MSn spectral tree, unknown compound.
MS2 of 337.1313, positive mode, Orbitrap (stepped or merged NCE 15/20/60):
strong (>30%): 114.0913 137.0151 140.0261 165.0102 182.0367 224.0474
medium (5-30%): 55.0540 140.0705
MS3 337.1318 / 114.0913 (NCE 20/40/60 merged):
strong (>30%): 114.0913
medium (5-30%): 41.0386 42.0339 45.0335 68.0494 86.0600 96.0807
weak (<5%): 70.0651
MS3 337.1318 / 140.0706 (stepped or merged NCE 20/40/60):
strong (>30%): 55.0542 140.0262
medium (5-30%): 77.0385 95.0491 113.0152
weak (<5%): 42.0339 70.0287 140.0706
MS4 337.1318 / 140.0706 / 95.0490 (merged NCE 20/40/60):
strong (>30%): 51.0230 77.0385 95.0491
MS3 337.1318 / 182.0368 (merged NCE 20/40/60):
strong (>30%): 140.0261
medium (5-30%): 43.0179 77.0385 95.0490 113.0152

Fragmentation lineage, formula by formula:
C17H22ClN2O3+, minus C11H10ClNO2 gives C6H12NO+
C17H22ClN2O3+, minus C10H12ClNO gives C7H10NO2+, minus CH3NO gives C6H7O+
C17H22ClN2O3+, minus C8H13NO2 gives C9H9ClNO+
How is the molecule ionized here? [M+H]+. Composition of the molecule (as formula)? C17H21ClN2O3. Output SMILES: O1CCN(C(=O)CC(NC(C)=O)c2ccc(Cl)cc2)C2(CC2)C1.
